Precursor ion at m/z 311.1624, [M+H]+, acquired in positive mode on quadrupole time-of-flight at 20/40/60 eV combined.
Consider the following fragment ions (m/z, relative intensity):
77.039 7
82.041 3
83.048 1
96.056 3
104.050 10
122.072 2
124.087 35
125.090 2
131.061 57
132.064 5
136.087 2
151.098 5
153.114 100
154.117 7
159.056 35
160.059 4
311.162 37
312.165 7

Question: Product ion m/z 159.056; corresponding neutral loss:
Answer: C7H12N4
Question: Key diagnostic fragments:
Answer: 77.039 = phenyl
Question: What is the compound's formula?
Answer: C16H18N6O
Question: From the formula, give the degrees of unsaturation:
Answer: 11
Question: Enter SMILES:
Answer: O=C(Cc1n[nH]c2ccccc12)N1CCCC(c2nnc[nH]2)C1
Question: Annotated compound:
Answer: 2-(1H-indazol-3-yl)-1-[3-(4H-1,2,4-triazol-3-yl)piperidin-1-yl]ethan-1-one
